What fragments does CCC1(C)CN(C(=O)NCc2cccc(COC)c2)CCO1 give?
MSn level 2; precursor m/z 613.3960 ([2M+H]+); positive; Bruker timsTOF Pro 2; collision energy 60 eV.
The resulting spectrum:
<mzs>69.0692 87.0813 100.1130 105.0707 128.1080 130.1236 135.0816 146.0611 156.1016 171.1189 207.1156 275.1768</mzs>
<intensities>5 3 12 28 100 69 3 14 10 4 6 16</intensities>
<ann>"C5H9+" "C5H11O+" "C6H14N+" "C8H9+" "C7H14NO+" "C7H16NO+" "C9H11O+" "C9H8NO+" "C8H14NO2+" "" "" "C16H23N2O2+"</ann>
CCS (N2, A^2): 244.1
